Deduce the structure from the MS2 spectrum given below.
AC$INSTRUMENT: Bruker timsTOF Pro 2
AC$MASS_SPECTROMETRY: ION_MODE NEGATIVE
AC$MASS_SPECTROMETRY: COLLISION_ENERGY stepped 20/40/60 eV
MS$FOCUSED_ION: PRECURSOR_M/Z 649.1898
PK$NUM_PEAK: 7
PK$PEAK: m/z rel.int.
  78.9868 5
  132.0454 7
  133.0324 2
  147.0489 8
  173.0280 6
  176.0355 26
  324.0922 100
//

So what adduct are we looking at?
[2M-H]-
Formula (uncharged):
C15H19NO5S
Best-matching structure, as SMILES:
Cc1ccc(NC(=O)CS(=O)(=O)C2CCCC2)cc1C(=O)O
